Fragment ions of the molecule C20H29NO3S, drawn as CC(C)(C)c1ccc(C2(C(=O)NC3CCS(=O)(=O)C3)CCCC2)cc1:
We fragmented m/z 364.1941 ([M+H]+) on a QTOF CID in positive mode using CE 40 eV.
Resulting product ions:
[145.102,8] = C11H13+|[147.117,39] = C11H15+|[201.164,100] = C15H21+
Collision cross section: 194.0
